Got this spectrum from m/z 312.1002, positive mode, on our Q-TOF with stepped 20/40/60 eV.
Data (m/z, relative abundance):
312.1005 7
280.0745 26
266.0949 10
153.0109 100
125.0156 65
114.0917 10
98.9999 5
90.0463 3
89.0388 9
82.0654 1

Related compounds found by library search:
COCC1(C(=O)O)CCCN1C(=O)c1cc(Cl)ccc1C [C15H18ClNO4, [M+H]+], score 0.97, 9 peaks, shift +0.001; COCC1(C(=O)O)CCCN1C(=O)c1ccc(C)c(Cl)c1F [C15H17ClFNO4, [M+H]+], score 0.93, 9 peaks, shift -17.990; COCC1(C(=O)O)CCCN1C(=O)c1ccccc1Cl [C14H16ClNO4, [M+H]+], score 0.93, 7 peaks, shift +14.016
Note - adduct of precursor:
[M+H]+
Neutral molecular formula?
C15H18ClNO4
What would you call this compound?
1-(3-chloro-2-methylbenzoyl)-2-(methoxymethyl)pyrrolidine-2-carboxylic acid
Connectivity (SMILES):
COCC1(C(=O)O)CCCN1C(=O)c1cccc(Cl)c1C
